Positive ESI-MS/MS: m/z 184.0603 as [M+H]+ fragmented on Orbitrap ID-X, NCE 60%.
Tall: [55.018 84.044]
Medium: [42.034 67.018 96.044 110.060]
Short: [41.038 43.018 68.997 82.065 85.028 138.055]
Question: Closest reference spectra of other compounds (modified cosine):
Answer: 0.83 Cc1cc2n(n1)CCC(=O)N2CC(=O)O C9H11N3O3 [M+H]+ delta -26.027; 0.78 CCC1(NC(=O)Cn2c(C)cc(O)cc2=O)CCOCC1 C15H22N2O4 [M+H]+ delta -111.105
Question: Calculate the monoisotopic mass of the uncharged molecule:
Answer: 183.0532
Question: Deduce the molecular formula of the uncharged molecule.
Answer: C8H9NO4
Question: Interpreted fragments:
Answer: 110.060 C6H8NO+, 96.044 C5H6NO+, 84.044 C4H6NO+
Question: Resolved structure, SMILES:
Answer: Cc1cc(O)cc(=O)n1CC(=O)O
